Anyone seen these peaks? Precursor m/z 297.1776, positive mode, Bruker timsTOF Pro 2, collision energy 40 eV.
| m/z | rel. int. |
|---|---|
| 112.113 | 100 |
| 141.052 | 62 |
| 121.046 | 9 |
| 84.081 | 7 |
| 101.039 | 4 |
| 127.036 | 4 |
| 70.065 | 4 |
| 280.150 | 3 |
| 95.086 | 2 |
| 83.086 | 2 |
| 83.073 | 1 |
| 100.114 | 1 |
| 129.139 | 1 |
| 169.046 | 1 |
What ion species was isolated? [M+H]+
What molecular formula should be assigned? C16H22F2N2O
Top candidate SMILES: CC(N)C1CCCN(C(=O)CCc2cc(F)ccc2F)C1
